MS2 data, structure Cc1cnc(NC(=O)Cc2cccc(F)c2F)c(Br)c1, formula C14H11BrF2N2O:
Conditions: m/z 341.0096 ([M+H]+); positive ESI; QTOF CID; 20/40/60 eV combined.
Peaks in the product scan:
(107.0607 22) "C6H7N2+"
(108.0684 51) "C6H8N2+"
(127.0359 97) "C7H5F2+"
(186.9873 100)
(322.9994 14) "C14H10BrF2N2+"
(341.0100 79) "C14H12BrF2N2O+"
